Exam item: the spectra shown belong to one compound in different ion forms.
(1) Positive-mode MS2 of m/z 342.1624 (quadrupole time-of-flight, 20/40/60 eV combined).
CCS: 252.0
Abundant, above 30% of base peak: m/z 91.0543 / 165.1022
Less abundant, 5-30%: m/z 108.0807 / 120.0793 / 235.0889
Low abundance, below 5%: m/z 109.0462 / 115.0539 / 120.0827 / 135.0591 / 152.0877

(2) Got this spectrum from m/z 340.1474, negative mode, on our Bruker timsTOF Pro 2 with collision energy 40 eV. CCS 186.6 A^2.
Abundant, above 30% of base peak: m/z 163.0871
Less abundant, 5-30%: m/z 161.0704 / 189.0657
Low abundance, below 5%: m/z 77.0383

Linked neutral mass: 341.1551 from 342.1624 as [M+H]+; 341.1547 from 340.1474 as [M-H]-
Q: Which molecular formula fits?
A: C19H20FN3O2
Q: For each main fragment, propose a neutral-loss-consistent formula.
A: from the [M+H]+ precursor, 235.0889 C12H12FN2O2+, 165.1022 C9H13N2O+, 120.0793 C8H10N+, 108.0807 C7H10N+, 91.0543 C7H7+
Q: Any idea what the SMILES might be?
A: O=C(CNC(=O)NC1CC1c1cccc(F)c1)NCc1ccccc1
